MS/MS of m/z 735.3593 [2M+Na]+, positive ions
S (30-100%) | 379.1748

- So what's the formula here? C19H24N4O3
- Write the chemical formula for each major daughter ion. 379.1748 C19H24N4NaO3+
- Instrument: Bruker timsTOF Pro 2
- Which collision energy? 40 eV
- Collision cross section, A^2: 265.2
